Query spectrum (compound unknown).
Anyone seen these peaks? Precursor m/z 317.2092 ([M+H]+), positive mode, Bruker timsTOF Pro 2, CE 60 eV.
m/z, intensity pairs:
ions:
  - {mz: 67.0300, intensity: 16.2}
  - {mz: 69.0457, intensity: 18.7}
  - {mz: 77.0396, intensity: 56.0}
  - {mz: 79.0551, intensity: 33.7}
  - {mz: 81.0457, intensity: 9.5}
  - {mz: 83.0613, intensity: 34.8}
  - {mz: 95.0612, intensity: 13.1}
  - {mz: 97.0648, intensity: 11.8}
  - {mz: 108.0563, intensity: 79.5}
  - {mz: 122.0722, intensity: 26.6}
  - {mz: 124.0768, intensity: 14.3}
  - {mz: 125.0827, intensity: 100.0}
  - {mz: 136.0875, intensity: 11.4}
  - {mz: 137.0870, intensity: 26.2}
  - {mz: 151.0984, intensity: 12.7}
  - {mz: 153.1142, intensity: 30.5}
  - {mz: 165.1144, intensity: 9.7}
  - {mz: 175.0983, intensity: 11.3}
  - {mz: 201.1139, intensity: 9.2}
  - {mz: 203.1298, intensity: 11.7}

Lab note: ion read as [M+H]+, so M = 317.2092 - 1.0073 = 316.2019 Da.
Note: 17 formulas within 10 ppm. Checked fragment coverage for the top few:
C13H25FN6O2 -1.2 ppm, 89%
C16H24N6O +2.4 ppm, 95%
C14H29N4O2P -2.8 ppm, 89%
C15H29ClN4O -3.4 ppm, 53%
C13H28N6OS -8.2 ppm, 94%
Coverage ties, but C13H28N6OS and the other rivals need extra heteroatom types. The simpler C16H24N6O is right (+2.4 ppm; RDBE 8).
Here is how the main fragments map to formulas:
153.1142 C7H13N4+, loss of C9H12N2O
125.0827 C5H9N4+, loss of C11H16N2O
122.0722 C6H8N3+, loss of C10H17N3O
108.0563 C5H6N3+, loss of C11H19N3O
83.0613 C4H7N2+, loss of C12H18N4O
79.0551 C6H7+, loss of C10H18N6O
77.0396 C6H5+, loss of C10H20N6O
These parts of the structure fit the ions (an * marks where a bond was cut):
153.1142 *Nc1cc(C)nc(NCC)n1
125.0827 *Nc1cc(C)nc(N*)n1
83.0613 *Cn1cccn1
The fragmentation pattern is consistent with CCNc1nc(C)cc(NC2CC(Cn3cccn3)CC2O)n1, formula C16H24N6O.
